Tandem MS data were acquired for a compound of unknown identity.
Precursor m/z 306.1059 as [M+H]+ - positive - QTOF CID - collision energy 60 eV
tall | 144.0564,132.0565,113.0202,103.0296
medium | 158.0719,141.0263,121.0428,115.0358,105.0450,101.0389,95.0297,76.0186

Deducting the [M+H]+ adduct from the precursor gives 306.1059 - 1.0073 = 305.0986 Da.
10 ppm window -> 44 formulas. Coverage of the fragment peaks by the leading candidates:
C12H14F3N3O3 -0.3 ppm, 100%
C8H13F2N9S +1.2 ppm, 100%
C15H13F2N3O2 +3.4 ppm, 100%
C10H11F4N7 -8.5 ppm, 100%
Fragment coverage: C15H13F2N3O2 equals C10H11F4N7. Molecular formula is C15H13F2N3O2 (+3.4 ppm, RDBE 10).
Fragment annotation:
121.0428 C8H6F+, loss of C7H8FN3O2
115.0358 C6H5F2+, loss of C9H9N3O2
113.0202 C6H3F2+, loss of C9H11N3O2
105.0450 C6H5N2+, loss of C9H9F2NO2
103.0296 C6H3N2+, loss of C9H11F2NO2
95.0297 C6H4F+, loss of C9H10FN3O2
76.0186 C5H2N+, loss of C10H12F2N2O2
Fragment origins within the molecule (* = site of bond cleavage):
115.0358 *c1ccc(F)c(F)c1
113.0202 *c1ccc(F)c(F)c1
105.0450 *c1ccc(C#N)cn1
103.0296 *c1ccc(C#N)cn1
All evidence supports C15H13F2N3O2 with the connectivity N#Cc1ccc(NCC(O)COc2ccc(F)c(F)c2)nc1.
